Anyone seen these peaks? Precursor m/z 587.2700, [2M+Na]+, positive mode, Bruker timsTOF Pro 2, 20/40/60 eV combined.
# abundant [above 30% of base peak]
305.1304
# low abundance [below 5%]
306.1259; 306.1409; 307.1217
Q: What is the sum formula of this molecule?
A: C14H22N2O2S
